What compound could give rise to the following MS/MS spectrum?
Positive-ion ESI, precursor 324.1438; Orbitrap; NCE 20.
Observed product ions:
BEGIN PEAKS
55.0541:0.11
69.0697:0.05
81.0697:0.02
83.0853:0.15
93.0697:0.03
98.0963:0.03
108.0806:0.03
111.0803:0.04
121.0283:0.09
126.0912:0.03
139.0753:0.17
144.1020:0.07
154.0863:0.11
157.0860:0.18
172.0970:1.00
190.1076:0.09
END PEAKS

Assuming [M+H]+, subtracting the adduct gives 324.1438 - 1.0073 = 323.1365 Da for the neutral.
Candidates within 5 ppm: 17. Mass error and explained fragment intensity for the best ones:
C16H21NO6 -1.1 ppm, 100%
C11H22ClN5O4 +1.5 ppm, 96%
C10H22N5O5P +2.1 ppm, 96%
C9H21N7O4S -3.2 ppm, 96%
On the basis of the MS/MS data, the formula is C16H21NO6 (-1.1 ppm; 7 rings and double bonds).
Breaking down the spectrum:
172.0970 C8H14NO3+, loss of C8H8O3
157.0860 C8H13O3+, loss of C8H9NO3
154.0863 C8H12NO2+, loss of C8H10O4
139.0753 C8H11O2+, loss of C8H11NO4
83.0853 C6H11+, loss of C10H11NO6
Product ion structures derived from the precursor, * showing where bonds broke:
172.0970 *C(=O)CCCCCCC(=O)NO
157.0860 *OC(=O)CCCCCCC(*)=O
154.0863 *NC(=O)CCCCCCC(*)=O
139.0753 *C(=O)CCCCCCC(*)=O
Answer: Remetinostat; C16H21NO6; COC(=O)c1ccc(OC(=O)CCCCCCC(=O)NO)cc1
